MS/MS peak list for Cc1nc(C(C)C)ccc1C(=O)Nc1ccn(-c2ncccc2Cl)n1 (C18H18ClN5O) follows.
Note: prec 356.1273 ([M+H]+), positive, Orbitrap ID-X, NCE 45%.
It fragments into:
107.0856 26
119.0732 10 C8H9N+
134.0963 42 C9H12N+
136.1121 14 C9H14N+
145.0759 9 C9H9N2+
162.0913 95 C10H12NO+
195.0430 8 C8H8ClN4+
338.1165 100 C18H17ClN5+
